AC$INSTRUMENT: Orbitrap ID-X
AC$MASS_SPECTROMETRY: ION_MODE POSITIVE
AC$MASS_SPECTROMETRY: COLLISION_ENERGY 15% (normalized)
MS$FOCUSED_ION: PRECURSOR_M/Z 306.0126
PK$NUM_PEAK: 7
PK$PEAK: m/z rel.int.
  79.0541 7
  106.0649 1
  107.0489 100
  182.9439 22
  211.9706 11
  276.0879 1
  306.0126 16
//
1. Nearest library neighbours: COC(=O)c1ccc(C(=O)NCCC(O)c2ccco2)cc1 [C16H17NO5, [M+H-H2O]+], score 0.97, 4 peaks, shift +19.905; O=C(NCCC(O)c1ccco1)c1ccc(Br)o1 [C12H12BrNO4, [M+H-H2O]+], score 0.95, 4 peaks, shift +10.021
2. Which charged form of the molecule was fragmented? [M+H-H2O]+
3. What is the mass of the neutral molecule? 323.0157
4. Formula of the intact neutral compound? C14H14BrNO3
5. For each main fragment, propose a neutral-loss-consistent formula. 211.9706 C8H7BrNO+; 182.9439 C7H4BrO+; 107.0489 C7H7O+
6. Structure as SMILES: O=C(NCCC(O)c1ccoc1)c1cccc(Br)c1
